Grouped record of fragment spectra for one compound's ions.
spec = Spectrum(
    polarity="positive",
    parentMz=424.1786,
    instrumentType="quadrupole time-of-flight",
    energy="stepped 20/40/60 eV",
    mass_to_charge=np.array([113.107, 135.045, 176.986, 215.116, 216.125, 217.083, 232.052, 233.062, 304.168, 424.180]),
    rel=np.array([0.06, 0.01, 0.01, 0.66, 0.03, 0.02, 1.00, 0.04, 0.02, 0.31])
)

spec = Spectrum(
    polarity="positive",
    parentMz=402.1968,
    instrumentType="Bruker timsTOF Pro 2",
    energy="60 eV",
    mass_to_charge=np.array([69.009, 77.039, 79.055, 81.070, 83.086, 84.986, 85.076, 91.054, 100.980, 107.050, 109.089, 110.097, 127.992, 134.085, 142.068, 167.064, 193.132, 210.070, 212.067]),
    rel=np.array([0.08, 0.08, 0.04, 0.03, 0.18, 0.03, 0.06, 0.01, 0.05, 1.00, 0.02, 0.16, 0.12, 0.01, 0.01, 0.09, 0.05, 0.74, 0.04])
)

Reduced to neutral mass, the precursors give 401.1894 from 424.1786 as [M+Na]+; 401.1895 from 402.1968 as [M+H]+.
Anyone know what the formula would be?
C20H27N5O2S
Which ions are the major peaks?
from the [M+H]+ precursor, 210.070 C9H12N3OS+; 127.992 C3H2N3OS+; 110.097 C7H12N+; 107.050 C7H7O+; 83.086 C6H11+
Structure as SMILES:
O=C(Nc1nnc(C2CCCCC2)s1)N1CCN(Cc2cccc(O)c2)CC1
